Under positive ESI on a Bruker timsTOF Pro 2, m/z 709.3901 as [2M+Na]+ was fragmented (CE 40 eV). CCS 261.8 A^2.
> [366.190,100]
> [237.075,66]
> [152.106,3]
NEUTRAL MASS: 343.2008
FORMULA: C18H25N5O2
FRAGMENTS: 366.190 C18H25N5NaO2+, 237.075 C11H10N4NaO+
SMILES: CCC1(CO)CCCN1C(=O)Nc1ccc(-n2nc(C)cc2C)nc1
NAME: N-[6-(3,5-dimethyl-1H-pyrazol-1-yl)pyridin-3-yl]-2-ethyl-2-(hydroxymethyl)pyrrolidine-1-carboxamide
